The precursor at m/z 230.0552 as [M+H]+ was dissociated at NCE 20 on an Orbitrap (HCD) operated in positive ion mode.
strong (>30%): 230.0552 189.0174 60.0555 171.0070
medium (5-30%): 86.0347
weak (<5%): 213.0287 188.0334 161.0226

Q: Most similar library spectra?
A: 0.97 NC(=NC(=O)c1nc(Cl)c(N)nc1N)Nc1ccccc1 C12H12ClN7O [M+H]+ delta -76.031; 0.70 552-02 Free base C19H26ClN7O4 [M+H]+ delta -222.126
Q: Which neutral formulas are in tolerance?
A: C7H11F3NO2P (-0.1 ppm), C6H8ClN7O (+0.2 ppm), C8H11ClF3NO (-0.9 ppm), C9H9F2N3S (-2.6 ppm), C11H7N3O3 (-3.6 ppm); 8 CHNOPSFCl formulas within 5 ppm
Q: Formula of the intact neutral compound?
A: C6H8ClN7O
Q: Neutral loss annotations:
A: H3N (ammonia) to 213.0287
Q: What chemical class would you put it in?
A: Diazines / Pyrazines
Q: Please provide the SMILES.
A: NC(N)=NC(=O)c1nc(Cl)c(N)nc1N
Q: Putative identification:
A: Amiloride
